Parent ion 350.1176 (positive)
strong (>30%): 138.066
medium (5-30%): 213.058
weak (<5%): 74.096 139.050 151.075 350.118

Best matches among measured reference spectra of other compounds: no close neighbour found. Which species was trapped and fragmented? [M+H]+. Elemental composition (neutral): C16H19N3O4S. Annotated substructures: amide, sulfone, methoxy, benzene ring. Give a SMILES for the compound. COc1cc(C(C)NC(=O)c2ccc(C)nn2)ccc1S(C)(=O)=O. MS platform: Orbitrap ID-X. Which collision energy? NCE 15%.
